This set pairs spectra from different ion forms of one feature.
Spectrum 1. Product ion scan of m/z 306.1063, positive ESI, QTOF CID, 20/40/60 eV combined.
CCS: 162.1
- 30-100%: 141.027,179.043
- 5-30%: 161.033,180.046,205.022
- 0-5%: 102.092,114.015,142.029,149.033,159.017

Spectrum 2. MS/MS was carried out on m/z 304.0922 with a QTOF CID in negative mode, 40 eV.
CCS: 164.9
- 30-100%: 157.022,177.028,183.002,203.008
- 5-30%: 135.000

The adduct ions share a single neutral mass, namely 305.0990 from 306.1063 as [M+H]+, 305.0995 from 304.0922 as [M-H]-.
1. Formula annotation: C12H14F3N3O3
2. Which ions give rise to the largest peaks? from the [M-H]- precursor, 203.008 C7H2F3N2O2-, 183.002 C7HF2N2O2-, 177.028 C6H4F3N2O-, 157.022 C6H3F2N2O-
3. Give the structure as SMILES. c1[nH]c(=O)c(NC(=O)NCC2CCOC2)cc1C(F)(F)F
